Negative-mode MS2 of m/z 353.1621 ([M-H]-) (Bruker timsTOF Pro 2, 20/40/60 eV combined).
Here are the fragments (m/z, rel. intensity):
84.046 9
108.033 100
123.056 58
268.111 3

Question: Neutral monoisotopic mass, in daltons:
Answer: 354.1692
Question: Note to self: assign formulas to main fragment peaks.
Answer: 123.056 C6H7N2O-; 108.033 C5H4N2O-; 84.046 C4H6NO-
Question: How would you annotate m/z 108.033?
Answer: C5H4N2O-
Question: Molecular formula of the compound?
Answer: C19H22N4O3
Question: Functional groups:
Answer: lactam; methoxy; urea; benzene ring; pyridine
Question: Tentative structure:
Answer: COc1ncccc1NC(=O)NC(CN1CCCC1=O)c1ccccc1
Question: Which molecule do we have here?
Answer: 3-(2-methoxypyridin-3-yl)-1-[2-(2-oxopyrrolidin-1-yl)-1-phenylethyl]urea
